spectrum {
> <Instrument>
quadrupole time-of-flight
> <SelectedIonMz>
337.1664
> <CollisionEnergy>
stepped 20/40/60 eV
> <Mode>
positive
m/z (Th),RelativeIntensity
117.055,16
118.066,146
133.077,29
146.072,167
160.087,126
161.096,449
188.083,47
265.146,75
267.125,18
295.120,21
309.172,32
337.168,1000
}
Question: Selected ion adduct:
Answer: [M+H]+
Question: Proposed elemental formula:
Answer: C19H20N4O2
Question: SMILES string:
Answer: Cc1cc(C(=O)N2CC(C)Oc3ccccc32)c2c(C)nn(C)c2n1
Question: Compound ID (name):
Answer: 2-methyl-4-{1,3,6-trimethyl-1H-pyrazolo[3,4-b]pyridine-4-carbonyl}-3,4-dihydro-2H-1,4-benzoxazine
